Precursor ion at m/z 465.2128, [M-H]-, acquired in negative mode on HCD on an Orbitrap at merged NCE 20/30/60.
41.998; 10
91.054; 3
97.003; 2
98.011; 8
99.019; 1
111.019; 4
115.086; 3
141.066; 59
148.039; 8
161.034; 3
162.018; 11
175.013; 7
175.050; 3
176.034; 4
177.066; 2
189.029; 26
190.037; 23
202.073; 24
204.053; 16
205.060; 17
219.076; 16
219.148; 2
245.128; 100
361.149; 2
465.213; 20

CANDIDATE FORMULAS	C17H34N6O7S (-1.9 ppm), C20H34Cl2F2N6 (+2.3 ppm), C25H30N4O5 (-3.3 ppm), C19H35ClF4N2O4 (-4.4 ppm), C18H30N10O3S (-4.8 ppm); 98 CHNOPSFCl formulas within 5 ppm
FORMULA	C25H30N4O5
DIAGNOSTIC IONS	41.998 = cyanate
RDBE	13
CLASS	Amino acids, peptides, and analogues
SMILES	COc1cc2ncn(CC(=O)NC(C(=O)NCCc3ccccc3)C(C)C)c(=O)c2cc1OC
